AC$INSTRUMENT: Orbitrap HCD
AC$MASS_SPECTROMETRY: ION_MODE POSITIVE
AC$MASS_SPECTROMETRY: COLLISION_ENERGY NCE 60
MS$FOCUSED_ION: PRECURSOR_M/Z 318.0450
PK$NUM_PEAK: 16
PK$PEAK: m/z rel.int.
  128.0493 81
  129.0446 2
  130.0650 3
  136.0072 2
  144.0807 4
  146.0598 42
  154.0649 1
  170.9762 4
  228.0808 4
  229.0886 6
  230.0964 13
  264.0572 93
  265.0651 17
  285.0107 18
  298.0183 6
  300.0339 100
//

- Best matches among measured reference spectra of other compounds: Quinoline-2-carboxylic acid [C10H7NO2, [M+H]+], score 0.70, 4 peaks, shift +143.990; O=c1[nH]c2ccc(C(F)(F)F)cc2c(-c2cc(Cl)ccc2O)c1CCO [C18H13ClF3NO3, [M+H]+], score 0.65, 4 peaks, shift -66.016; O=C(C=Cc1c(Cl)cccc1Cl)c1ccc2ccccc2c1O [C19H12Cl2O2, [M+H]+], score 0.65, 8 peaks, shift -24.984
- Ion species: [M+H]+
- exact_mass_neutral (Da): 317.0374
- Which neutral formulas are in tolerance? C17H13Cl2NO (+1.0 ppm), C10H6F3N5O4 (+1.7 ppm), C7H11Cl2F2N7O (+2.2 ppm); 32 CHNOPSFCl formulas within 5 ppm
- Proposed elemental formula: C17H13Cl2NO
- Ring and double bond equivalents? 11
- Deduced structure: OC(Cc1ccc2ccccc2n1)c1ccc(Cl)c(Cl)c1
